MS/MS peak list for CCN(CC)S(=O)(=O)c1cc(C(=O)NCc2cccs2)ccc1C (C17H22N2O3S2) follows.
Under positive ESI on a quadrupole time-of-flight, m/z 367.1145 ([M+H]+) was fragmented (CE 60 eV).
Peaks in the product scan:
{89.0399, 44} (C7H5+);{91.0555, 72} (C7H7+);{97.0117, 999} (C5H5S+);{105.0346, 26} (C7H5O+);{117.0344, 34} (C8H5O+);{119.0500, 35} (C8H7O+);{123.9987, 26} (C6H4OS+);{134.9909, 46} (C7H3OS+);{151.9934, 80} (C7H4O2S+)
